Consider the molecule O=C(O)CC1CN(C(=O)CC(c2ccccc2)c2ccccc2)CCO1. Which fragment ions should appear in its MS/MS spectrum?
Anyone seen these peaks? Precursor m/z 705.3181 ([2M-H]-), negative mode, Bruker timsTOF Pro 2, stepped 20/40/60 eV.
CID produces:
352.156 100
225.093 32
181.102 2
144.067 8
Ion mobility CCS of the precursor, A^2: 258.4
